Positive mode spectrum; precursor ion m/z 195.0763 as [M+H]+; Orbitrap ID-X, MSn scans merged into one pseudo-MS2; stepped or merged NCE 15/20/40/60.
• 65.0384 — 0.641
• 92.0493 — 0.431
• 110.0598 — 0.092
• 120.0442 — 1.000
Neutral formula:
C9H10N2O3
Degrees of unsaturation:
6
Structure, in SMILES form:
Nc1ccc(C(=O)NCC(=O)O)cc1
What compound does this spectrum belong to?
4-Aminohippuric acid
Reported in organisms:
Daphnia magna
